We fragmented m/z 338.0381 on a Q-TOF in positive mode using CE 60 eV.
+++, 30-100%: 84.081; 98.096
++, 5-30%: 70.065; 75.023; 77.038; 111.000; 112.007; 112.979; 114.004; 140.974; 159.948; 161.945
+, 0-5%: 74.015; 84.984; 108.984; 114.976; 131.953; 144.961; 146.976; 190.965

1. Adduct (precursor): [M+H]+
2. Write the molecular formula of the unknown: C13H17Cl2NO3S
3. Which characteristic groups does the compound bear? methoxy; sulfonamide; benzene ring; piperidine; aryl chloride
4. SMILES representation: COc1cc(Cl)c(S(=O)(=O)N2CCCC(C)C2)cc1Cl
5. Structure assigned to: 1-(2,5-dichloro-4-methoxybenzenesulfonyl)-3-methylpiperidine
